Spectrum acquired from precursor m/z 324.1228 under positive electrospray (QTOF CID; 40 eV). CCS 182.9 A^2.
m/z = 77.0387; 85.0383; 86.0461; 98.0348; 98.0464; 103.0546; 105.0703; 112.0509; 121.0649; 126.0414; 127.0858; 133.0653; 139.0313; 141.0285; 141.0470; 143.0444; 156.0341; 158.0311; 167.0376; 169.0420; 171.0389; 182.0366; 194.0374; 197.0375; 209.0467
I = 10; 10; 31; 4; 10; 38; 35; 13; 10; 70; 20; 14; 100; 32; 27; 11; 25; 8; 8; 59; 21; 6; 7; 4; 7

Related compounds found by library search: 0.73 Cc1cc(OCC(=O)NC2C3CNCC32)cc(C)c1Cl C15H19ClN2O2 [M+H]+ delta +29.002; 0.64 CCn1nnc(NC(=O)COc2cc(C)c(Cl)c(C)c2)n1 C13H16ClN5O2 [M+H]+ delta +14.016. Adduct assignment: [M+H]+. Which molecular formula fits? C14H18ClN5O2. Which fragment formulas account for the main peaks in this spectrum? 169.0420 C9H10ClO+; 139.0313 C8H8Cl+; 126.0414 C3H4N5O+; 105.0703 C8H9+; 103.0546 C8H7+. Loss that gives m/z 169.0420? C5H9N5O. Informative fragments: 77.0387 = phenyl. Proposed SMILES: c1(C)cc(OCC(=O)Nc2nnn(CCC)n2)cc(C)c1Cl.
